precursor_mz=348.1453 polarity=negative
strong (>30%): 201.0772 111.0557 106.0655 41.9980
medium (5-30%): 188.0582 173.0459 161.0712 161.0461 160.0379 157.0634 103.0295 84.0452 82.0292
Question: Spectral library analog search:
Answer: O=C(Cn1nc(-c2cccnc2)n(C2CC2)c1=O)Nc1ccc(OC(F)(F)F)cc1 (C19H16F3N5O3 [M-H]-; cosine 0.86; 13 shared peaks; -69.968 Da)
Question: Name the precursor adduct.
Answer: [M-H]-
Question: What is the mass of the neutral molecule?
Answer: 349.1539
Question: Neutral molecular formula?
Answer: C19H19N5O2
Question: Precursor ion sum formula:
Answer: C19H18N5O2-
Question: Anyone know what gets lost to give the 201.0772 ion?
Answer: C9H9NO
Question: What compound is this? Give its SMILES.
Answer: Cc1ccccc1NC(=O)Cn1nc(-c2cccnc2)n(C2CC2)c1=O
Question: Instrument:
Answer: Orbitrap ID-X
Question: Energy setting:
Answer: 60% (normalized)
